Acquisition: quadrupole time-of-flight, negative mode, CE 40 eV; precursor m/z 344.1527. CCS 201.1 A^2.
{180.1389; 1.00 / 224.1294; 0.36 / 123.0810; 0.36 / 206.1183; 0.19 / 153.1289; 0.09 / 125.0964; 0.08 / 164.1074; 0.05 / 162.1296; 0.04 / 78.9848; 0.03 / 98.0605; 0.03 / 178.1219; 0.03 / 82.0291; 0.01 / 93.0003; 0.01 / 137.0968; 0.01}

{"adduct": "[M-H]-", "candidate_formulas": "C18H24N3O2P (-1.8 ppm), C16H27NO5S (-2.9 ppm), C12H23N7O3S (+4.8 ppm), C12H26F2N3O4P (-8.5 ppm); 46 CHNOPSFCl formulas within 10 ppm", "formula": "C16H27NO5S", "precursor_ion": "C16H26NO5S-", "fragments": "224.1294 C12H18NO3-, 180.1389 C11H18NO-, 123.0810 C8H11O-", "smiles": "CC(CS(C)(=O)=O)N(C(=O)CC1(CC(=O)O)CCCC1)C1CC1"}
